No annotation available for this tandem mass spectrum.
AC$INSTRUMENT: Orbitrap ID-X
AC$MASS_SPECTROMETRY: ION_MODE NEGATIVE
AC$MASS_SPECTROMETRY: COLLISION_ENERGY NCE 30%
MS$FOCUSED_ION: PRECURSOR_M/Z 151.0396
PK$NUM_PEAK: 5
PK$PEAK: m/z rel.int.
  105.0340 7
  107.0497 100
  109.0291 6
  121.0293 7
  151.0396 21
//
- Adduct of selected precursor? [M-H]-
- Identify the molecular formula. C8H8O3
- Which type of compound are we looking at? Benzoic acids and derivatives
- Propose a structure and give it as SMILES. O=C(O)c1ccccc1CO
- Which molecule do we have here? 2-(HYDROXYMETHYL)BENZOIC ACID
